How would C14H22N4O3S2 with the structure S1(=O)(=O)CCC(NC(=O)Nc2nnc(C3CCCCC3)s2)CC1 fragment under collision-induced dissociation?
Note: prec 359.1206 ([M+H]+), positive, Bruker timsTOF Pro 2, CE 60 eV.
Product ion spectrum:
184.0909 100 C8H14N3S+
75.0014 61
210.0707 42 C9H12N3OS+
83.0856 38 C6H11+
102.0123 34 C2H4N3S+
142.0689 22
81.0704 22 C6H9+
127.9917 19 C3H2N3OS+
110.0967 15
167.0643 10 C8H11N2S+
69.0086 6 C2HN2O+
67.0542 6 C5H7+
186.0864 5
212.0653 4
93.0699 4
84.9854 4 C2HN2S+
79.0540 4
91.0547 4
76.9972 3
100.9814 3
